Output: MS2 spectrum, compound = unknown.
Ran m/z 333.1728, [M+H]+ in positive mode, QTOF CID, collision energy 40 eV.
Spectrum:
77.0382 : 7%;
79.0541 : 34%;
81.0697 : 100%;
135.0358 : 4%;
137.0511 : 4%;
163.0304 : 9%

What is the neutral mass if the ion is [M+H]+? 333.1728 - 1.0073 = 332.1655 Da.
Mass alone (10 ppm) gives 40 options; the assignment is C17H21FN4O2, error +2.0 ppm, RDBE 9.
Peak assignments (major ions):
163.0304 C8H4FN2O+, loss of C9H18N2O
137.0511 C7H6FN2+, loss of C10H16N2O2
135.0358 C7H4FN2+, loss of C10H18N2O2
81.0697 C6H9+, loss of C11H13FN4O2
79.0541 C6H7+, loss of C11H15FN4O2
77.0382 C6H5+, loss of C11H17FN4O2; phenyl
Matched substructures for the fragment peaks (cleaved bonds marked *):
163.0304 *C(=O)Nc1ccc(F)c(C#N)c1
137.0511 *Nc1ccc(F)c(C#N)c1
135.0358 *Nc1ccc(F)c(C#N)c1
81.0697 *CC1(*)CCCC1
Answer: N'-(3-cyano-4-fluorophenyl)-N-{[1-(dimethylamino)cyclopentyl]methyl}ethanediamide; C17H21FN4O2; CN(C)C1(CNC(=O)C(=O)Nc2ccc(F)c(C#N)c2)CCCC1
Positional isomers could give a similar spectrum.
